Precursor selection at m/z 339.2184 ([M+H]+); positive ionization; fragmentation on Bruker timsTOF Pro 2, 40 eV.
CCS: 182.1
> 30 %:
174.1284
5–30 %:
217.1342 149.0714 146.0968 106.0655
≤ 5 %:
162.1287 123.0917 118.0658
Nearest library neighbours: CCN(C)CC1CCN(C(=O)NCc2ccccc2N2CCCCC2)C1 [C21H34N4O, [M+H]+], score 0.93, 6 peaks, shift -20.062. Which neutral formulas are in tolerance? C20H26N4O (+1.4 ppm), C16H31FO6 (+1.9 ppm), C17H27FN4O2 (-2.0 ppm); 26 CHNOPSFCl formulas within 10 ppm. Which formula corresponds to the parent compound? C20H26N4O. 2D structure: O=C(NCCc1ccccn1)NCc1ccccc1N1CCCCC1. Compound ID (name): 1-{[2-(piperidin-1-yl)phenyl]methyl}-3-[2-(pyridin-2-yl)ethyl]urea.
